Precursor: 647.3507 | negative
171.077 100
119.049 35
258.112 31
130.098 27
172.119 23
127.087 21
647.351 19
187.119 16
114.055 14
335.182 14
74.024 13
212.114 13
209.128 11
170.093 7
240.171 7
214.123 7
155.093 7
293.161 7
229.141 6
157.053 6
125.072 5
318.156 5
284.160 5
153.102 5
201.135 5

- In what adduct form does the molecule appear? [M-H]-
- Which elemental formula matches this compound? C30H48N8O8
- Which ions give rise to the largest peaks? 258.112 C15H16NO3-; 240.171 C12H22N3O2-; 229.141 C8H17N6O2-; 155.093 C6H11N4O-; 153.102 C6H11N5-; 125.072 C6H9N2O-; 74.024 C2H4NO2-
- Which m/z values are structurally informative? 74.024 = glycinate
- What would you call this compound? proctolin
- Give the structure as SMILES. CC(C)CC(NC(=O)C(Cc1ccc(O)cc1)NC(=O)C(N)CCCN=C(N)N)C(=O)N1CCCC1C(=O)NC(C(=O)O)C(C)O
- Instrument: Orbitrap ID-X
- Collision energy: merged NCE 20/45/60
